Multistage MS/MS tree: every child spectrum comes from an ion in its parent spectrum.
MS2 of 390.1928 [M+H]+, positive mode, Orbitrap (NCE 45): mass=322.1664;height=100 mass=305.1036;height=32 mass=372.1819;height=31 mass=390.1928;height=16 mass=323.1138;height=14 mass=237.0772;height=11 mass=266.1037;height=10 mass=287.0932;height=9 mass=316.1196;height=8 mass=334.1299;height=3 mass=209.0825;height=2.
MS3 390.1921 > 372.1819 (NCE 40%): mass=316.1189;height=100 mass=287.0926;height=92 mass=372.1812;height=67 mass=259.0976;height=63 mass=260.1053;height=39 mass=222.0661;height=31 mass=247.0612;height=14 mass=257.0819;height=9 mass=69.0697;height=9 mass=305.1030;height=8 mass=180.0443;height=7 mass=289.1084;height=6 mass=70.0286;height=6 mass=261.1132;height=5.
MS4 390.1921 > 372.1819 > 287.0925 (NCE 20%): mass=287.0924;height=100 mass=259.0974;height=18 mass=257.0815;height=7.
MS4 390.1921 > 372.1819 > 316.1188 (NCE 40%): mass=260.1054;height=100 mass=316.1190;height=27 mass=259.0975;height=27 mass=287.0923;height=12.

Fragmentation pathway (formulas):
C22H24N5O2+ -(H2O)-> C22H22N5O+ -(C5H11N)-> C17H11N4O+
C22H24N5O2+ -(H2O)-> C22H22N5O+ -(C4H8)-> C18H14N5O+
Formula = C22H23N5O2
Name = Solcitinib
Smiles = CC1(C)CN(C(=O)c2ccc(-c3cccc4nc(NC(=O)C5CC5)nn34)cc2)C1
